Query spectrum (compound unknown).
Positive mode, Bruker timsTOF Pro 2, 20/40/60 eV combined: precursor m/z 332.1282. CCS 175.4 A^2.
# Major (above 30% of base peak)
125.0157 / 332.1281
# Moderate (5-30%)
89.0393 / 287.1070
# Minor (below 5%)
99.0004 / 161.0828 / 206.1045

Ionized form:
[M+H]+
What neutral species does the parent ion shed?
CH3NO (formamide (or NH3 + CO)) to 287.1070
Diagnostic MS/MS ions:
125.0157 = chlorobenzyl
Elemental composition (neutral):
C16H18ClN5O
What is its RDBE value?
10
Output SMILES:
NC(=O)c1cncc(N2CCN(Cc3ccc(Cl)cc3)CC2)n1
